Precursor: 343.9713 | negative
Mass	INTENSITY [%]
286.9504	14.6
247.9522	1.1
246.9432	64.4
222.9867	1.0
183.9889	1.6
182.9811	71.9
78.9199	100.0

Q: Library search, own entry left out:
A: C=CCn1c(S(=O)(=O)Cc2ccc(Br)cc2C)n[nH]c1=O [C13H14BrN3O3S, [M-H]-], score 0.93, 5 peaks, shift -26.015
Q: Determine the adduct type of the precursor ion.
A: [M-H]-
Q: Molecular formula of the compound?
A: C11H12BrN3O3S
Q: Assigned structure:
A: Cc1nc(NS(=O)(=O)c2cc(C)c(Br)cc2C)no1
Q: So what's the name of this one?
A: 4-bromo-2,5-dimethyl-N-(5-methyl-1,2,4-oxadiazol-3-yl)benzene-1-sulfonamide
Q: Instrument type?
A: Bruker timsTOF Pro 2
Q: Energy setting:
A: 40 eV
Q: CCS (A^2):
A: 167.2
